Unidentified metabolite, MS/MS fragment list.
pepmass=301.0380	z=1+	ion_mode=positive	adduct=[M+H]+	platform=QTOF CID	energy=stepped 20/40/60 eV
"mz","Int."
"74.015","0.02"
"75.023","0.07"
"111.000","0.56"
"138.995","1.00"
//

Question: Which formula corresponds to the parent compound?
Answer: C15H9ClN2O3
Question: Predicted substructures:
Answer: carboxylic acid; benzene ring; aryl chloride
Question: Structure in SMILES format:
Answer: O=C(O)c1ccccc1-c1nnc(-c2cccc(Cl)c2)o1
